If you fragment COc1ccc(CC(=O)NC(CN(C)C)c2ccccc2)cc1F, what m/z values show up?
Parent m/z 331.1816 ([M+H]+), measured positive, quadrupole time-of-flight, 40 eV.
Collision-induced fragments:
strong (>30%): 120.081 [C8H10N+] 133.089 [C9H11N+] 139.056 [C8H8FO+] 148.113
medium (5-30%): 103.055 105.070 [C8H9+]
weak (<5%): 77.040 132.081 [C9H10N+]
CCS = 179.3
